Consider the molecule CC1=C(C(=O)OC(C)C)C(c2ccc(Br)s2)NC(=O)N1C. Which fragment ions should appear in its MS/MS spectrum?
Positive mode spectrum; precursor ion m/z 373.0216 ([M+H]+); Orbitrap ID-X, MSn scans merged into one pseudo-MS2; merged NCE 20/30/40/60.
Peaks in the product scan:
(56.049,54%) | (81.987,21%) "C4H2S+" | (82.982,4%) | (108.998,34%) "C5H3NS+" | (116.933,14%) | (142.050,5%) "C6H8NO3+" | (187.916,37%) "C5H3BrNS+" | (188.900,5%) | (214.916,3%) | (215.911,100%) "C6H3BrNOS+" | (227.948,4%) "C8H7BrNS+" | (269.958,12%) "C10H9BrNOS+" | (287.969,30%) "C10H11BrNO2S+" | (330.016,12%) "C13H17BrNO2S+" | (373.022,4%) "C14H18BrN2O3S+"
